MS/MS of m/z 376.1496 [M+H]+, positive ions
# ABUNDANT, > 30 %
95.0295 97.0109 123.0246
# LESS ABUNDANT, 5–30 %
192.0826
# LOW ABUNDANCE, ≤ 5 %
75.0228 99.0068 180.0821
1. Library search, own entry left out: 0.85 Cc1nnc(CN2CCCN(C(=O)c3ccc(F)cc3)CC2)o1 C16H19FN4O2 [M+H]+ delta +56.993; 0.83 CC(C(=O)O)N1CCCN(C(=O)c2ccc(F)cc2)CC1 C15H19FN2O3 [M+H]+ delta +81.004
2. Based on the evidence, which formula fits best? C19H22FN3O2S
3. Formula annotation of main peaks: 123.0246 C7H4FO+, 97.0109 C5H5S+, 95.0295 C6H4F+
4. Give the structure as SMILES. O=C(CN1CCCN(C(=O)c2ccc(F)cc2)CC1)NCc1cccs1
5. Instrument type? Bruker timsTOF Pro 2
6. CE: 60 eV
7. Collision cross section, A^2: 192.8
